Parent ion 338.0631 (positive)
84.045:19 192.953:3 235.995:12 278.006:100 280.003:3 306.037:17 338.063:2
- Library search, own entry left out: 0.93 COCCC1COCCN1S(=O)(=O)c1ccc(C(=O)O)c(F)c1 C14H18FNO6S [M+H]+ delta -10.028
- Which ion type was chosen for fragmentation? [M+H]+
- So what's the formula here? C13H17ClFNO4S
- For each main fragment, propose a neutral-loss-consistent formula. 306.037 C12H14ClFNO3S+; 278.006 C10H10ClFNO3S+; 84.045 C4H6NO+
- Detected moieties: methoxy; sulfonamide; benzene ring; morpholine; aryl fluoride; aryl chloride
- Putative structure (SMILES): COCCC1COCCN1S(=O)(=O)c1c(F)cccc1Cl
- Instrument: Bruker timsTOF Pro 2
- Which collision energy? 20 eV
- Collision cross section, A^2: 160.4
